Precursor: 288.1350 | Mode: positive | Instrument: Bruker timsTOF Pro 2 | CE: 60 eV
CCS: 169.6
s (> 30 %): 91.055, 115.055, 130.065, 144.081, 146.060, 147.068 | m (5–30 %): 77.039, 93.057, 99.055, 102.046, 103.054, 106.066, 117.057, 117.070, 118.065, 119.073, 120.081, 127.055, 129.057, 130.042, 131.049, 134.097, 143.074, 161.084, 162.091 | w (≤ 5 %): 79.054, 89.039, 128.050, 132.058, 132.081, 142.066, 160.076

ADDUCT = [M+H]+
NEUTRAL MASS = 287.1270
PRECURSOR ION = C15H18N3O3+
FRAGMENTS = 147.068 C9H9NO+, 146.060 C9H8NO+, 144.081 C10H10N+, 130.065 C9H8N+, 119.073 C8H9N+, 118.065 C8H8N+, 115.055 C9H7+, 91.055 C7H7+
DIAGNOSTIC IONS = 91.055 = benzyl/tropylium
FORMULA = C15H17N3O3
RDBE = 9
GROUPS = amide; alcohol; aniline nitrogen; benzene ring
SMILES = Cc1cc(NC(=O)CNc2cccc3c2CC(O)C3)no1
